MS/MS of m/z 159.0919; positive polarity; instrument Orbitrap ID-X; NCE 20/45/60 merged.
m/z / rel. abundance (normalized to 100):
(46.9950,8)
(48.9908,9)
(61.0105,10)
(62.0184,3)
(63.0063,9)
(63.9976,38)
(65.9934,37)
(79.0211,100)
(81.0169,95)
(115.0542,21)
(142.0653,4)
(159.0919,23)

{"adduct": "[M+H]+", "neutral_mass": "158.0844", "candidate_formulas": "C10H10N2 (+1.4 ppm)", "formula": "C10H10N2", "class": "Benzenoids / Naphthalenes", "smiles": "Nc1cc2ccccc2cc1N", "name": "2,3-Diaminonaphthalene"}
